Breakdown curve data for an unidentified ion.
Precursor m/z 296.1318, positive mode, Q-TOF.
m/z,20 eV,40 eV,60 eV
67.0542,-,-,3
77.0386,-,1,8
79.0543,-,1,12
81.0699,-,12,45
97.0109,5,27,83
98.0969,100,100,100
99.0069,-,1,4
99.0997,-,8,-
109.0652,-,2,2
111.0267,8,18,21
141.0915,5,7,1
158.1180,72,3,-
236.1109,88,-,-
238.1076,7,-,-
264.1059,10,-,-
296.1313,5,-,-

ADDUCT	[M+H]+
FRAGMENTS	236.1109 C13H18NOS+, 158.1180 C8H16NO2+, 111.0267 C6H7S+, 98.0969 C6H12N+, 97.0109 C5H5S+, 81.0699 C6H9+, 79.0543 C6H7+
FORMULA	C15H21NO3S
SMILES	COC(=O)C1(NC(=O)CCc2ccsc2)CCCCC1
